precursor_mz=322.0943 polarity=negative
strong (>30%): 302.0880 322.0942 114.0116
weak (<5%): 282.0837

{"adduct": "[M-H]-", "formula": "C13H17ClF3N3O", "fragments": "302.0880 C13H15ClF2N3O-, 114.0116 C5H5ClN-", "smiles": "Cn1cc(Cl)cc1C(=O)NC1CCCN(CC(F)(F)F)C1", "name": "4-chloro-1-methyl-N-[1-(2,2,2-trifluoroethyl)piperidin-3-yl]-1H-pyrrole-2-carboxamide", "instrument": "Bruker timsTOF Pro 2", "collision_energy": "stepped 20/40/60 eV", "ccs": "172.5"}
